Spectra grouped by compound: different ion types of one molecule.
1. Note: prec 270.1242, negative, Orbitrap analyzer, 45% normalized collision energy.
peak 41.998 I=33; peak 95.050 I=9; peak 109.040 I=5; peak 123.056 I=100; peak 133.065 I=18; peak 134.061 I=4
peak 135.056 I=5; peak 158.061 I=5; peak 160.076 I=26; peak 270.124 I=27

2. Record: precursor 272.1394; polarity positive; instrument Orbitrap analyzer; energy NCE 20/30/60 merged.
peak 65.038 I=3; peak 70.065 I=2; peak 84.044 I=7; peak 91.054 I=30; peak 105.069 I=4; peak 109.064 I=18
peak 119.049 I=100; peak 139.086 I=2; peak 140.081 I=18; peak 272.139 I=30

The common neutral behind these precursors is 271.1315 from 270.1242 as [M-H]-; 271.1321 from 272.1394 as [M+H]+.
Question: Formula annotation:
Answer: C15H17N3O2
Question: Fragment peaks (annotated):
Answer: from the [M+H]+ precursor, 140.081 C6H10N3O+, 119.049 C8H7O+, 91.054 C7H7+, 84.044 C4H6NO+
Question: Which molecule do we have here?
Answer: 3-[1-(4-methylbenzoyl)pyrrolidin-3-yl]-1H-pyrazol-5-ol
Question: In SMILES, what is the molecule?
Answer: Cc1ccc(C(=O)N2CCC(c3cc(O)[nH]n3)C2)cc1
